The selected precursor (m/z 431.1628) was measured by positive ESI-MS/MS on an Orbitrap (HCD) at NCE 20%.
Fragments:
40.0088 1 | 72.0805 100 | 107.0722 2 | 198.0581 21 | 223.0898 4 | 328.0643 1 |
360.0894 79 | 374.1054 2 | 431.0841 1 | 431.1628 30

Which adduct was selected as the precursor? [M+H]+
Write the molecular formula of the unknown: C22H26N2O5S
SMILES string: CCOC(=O)c1c(NC(=O)Cc2ccc3c(c2)OCO3)sc2c1CCN(C(C)C)C2
